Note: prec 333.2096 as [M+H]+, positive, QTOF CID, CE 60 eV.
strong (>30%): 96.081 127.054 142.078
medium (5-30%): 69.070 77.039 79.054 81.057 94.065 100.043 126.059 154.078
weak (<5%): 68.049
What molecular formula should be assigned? C18H25FN4O. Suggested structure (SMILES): CCc1ncnc(NC23CCC2CN(C(=O)C2CCCC2)C3)c1F.
